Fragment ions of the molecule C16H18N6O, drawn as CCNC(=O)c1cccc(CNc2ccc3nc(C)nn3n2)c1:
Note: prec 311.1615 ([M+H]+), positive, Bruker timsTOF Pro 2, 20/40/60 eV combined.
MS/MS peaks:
Peak m/z;RA [%];ion
91.0546;7;C7H7+
119.0513;6;C8H7O+
162.0782;22;C7H8N5+
169.0762;6;
266.1048;100;C14H12N5O+
293.1525;7;C16H17N6+
311.1620;52;C16H19N6O+
Collision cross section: 168.6
